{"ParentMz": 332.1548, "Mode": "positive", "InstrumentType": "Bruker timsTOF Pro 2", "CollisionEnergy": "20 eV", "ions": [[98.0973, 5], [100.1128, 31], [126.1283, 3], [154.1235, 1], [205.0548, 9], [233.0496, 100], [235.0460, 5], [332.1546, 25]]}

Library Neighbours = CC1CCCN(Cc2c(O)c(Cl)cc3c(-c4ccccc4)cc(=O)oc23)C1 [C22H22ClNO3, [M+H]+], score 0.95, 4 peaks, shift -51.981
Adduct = [M+H]+
Formula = C16H21N5OS
Precursor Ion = C16H22N5OS+
Fragments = 233.0496 C10H9N4OS+; 205.0548 C9H9N4S+; 126.1283 C8H16N+; 100.1128 C6H14N+; 98.0973 C6H12N+
Smiles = CC1CCN(C(=O)C(C)Sc2n[nH]c(-c3ccccn3)n2)CC1
